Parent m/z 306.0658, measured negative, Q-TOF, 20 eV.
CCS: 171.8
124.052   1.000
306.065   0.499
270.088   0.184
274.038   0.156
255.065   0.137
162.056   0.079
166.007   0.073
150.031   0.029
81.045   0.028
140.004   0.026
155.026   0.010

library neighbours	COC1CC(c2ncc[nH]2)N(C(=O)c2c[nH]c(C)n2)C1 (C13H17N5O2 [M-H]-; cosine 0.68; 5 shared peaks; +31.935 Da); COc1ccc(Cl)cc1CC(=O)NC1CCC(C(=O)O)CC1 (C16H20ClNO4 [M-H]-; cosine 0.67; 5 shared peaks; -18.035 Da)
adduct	[M-H]-
formula	C14H14ClN3O3
precursor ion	C14H13ClN3O3-
fragments	274.038 C13H9ClN3O2-; 270.088 C14H12N3O3-; 255.065 C13H9N3O3-; 166.007 C8H5ClNO-; 162.056 C9H8NO2-; 124.052 C5H6N3O-
groups	amide; methoxy; benzene ring; pyrimidine; aryl chloride
name	2-(2-chloro-6-methoxyphenyl)-N-(6-methyl-2-oxo-1,2-dihydropyrimidin-4-yl)acetamide
smiles	COc1cccc(Cl)c1CC(=O)Nc1cc(C)[nH]c(=O)n1
